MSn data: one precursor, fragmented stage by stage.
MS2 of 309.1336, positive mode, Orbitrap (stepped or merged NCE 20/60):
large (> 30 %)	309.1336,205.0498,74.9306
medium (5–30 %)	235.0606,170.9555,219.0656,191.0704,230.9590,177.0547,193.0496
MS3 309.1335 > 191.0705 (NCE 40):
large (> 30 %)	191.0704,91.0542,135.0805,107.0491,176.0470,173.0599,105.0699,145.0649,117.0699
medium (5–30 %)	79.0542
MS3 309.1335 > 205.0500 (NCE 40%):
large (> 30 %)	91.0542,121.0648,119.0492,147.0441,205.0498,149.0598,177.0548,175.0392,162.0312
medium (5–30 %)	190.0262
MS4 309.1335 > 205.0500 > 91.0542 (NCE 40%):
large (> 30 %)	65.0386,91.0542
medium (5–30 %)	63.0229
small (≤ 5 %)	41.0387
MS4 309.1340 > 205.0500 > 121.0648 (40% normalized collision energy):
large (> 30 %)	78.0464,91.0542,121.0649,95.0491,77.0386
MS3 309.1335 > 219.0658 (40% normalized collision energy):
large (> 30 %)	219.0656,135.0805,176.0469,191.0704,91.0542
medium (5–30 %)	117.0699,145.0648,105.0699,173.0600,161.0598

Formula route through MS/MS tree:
C16H21O6+ -(C5H10O3)-> C11H11O3+
C16H21O6+ -(C5H12O2)-> C11H9O4+
C16H21O6+ -(C4H10O2)-> C12H11O4+
- Adduct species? [M+H]+
- Formula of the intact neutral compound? C16H20O6
- Structure, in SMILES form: COc1cc2oc(=O)ccc2c(OC)c1CC(O)C(C)(C)O
- What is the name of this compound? Toddalolactone
- The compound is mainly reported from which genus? Toddalia
